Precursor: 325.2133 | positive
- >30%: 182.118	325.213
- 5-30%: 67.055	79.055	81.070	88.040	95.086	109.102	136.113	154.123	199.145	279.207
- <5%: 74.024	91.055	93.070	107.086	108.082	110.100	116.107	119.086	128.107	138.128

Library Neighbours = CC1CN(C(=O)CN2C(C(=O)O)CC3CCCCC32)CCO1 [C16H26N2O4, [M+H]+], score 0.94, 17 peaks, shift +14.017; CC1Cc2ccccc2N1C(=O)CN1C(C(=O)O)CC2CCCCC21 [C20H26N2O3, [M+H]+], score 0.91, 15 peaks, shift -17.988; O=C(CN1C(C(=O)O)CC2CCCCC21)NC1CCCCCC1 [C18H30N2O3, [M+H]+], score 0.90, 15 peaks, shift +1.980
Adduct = [M+H]+
Formula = C17H28N2O4
Fragments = 279.207 C16H27N2O2+, 182.118 C10H16NO2+, 136.113 C9H14N+, 109.102 C8H13+, 88.040 C3H6NO2+
Smiles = CC1CN(C(=O)CN2C(C(=O)O)CC3CCCCC32)CC(C)O1
Instrument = Bruker timsTOF Pro 2
Collision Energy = 20/40/60 eV combined
Ccs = 181.4
